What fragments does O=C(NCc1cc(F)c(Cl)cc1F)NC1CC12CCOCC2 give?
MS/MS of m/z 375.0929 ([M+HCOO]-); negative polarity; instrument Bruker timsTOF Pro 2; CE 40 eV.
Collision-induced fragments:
high [over 30%]: 146.982. mid [5 to 30%]: 140.032, 151.089, 181.983, 201.987, 273.103. low [up to 5%]: 126.976, 171.999, 223.130, 281.087.
CCS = 183.9
